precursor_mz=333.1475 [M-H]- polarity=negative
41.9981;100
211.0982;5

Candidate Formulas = C18H18N6O (+1.7 ppm), C15H19FN6O2 (-1.7 ppm), C14H23FN2O6 (+2.3 ppm); 26 CHNOPSFCl formulas within 5 ppm
Formula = C18H18N6O
Fragments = 211.0982 C12H11N4-
Smiles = c1cncc(-c2nc3c(c(NCc4nc(C5CC5)no4)n2)CCC3)c1
Instrument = Orbitrap ID-X
Collision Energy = NCE 60
